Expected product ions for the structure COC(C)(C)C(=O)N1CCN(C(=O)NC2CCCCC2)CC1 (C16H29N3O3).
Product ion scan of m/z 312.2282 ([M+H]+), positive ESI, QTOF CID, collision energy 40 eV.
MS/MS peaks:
73.0657[100%]|127.1239[96%]|87.0928[95%]|155.1189[43%]|85.0769[22%]|112.0764[19%]|151.0508[14%]|145.0037[11%]|185.1303[7%]|153.1041[6%]|187.1447[5%]|99.0920[3%]|113.0717[3%]|84.0818[3%]|69.0346[3%]|128.0705[3%]
